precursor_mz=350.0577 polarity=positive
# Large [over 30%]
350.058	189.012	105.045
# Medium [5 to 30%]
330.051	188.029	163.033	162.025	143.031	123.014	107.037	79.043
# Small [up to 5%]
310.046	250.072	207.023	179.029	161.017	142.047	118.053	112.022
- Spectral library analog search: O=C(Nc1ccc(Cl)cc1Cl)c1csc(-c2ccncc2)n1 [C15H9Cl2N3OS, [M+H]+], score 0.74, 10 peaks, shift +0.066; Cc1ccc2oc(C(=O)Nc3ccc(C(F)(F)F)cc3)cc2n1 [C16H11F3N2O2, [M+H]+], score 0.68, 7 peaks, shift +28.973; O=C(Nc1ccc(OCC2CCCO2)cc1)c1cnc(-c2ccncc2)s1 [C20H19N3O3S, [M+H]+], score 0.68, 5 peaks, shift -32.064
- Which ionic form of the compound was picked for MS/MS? [M+H]+
- neutral_monoisotopic_mass: 349.0497
- Best-fit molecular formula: C16H10F3N3OS
- Substructure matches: amide, benzene ring, pyridine, thiazole, trifluoromethyl
- Structure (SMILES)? O=C(Nc1ccc(C(F)(F)F)cc1)c1csc(-c2ccncc2)n1
- MS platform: Bruker timsTOF Pro 2
- CE: 40 eV
- Collision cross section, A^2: 189.1
